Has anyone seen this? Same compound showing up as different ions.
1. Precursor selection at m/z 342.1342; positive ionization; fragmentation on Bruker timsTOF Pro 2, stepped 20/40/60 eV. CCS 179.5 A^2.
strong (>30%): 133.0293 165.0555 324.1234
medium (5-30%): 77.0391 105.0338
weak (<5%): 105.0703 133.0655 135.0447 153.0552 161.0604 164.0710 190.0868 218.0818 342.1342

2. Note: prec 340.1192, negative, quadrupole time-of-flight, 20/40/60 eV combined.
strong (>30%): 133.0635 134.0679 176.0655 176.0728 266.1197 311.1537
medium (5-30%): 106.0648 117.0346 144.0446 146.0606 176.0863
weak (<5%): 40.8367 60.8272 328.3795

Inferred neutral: 341.1269 from 342.1342 as [M+H]+; 341.1265 from 340.1192 as [M-H]-
1. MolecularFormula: C19H19NO5
2. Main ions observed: from the [M-H]- precursor, 266.1197 C17H16NO2-; 176.0863 C11H12O2-; 176.0728 C10H10NO2-; 146.0606 C9H8NO-; 144.0446 C9H6NO-
3. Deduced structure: COc1ccc(CNC(=O)C2COc3ccccc3C2)cc1C(=O)O
